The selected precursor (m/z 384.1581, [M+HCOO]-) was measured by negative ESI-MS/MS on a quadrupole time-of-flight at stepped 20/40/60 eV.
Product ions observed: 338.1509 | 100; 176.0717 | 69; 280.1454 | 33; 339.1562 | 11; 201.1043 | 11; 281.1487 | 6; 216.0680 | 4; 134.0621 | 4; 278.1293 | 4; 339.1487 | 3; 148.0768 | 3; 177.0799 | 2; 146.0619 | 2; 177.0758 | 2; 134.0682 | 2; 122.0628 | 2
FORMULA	C19H21N3O3
SMILES	c1ccc(C(C)NC(=O)COc2cccc(N3CCCC3=O)c2)cn1
